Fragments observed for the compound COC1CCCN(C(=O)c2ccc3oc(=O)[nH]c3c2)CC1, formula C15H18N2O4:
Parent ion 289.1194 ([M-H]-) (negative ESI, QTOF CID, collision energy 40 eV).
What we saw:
mz <- c(289.119, 257.093, 133.017, 189.030, 203.047, 177.031, 259.110, 217.061)
abundance <- c(100, 66, 53, 18, 7, 4, 4, 4)
ann <- c("C15H17N2O4-", "C14H13N2O3-", "C7H3NO2-", "C9H5N2O3-", "C10H7N2O3-", "C8H5N2O3-", "C14H15N2O3-", "C11H9N2O3-")
CCS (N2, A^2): 184.1
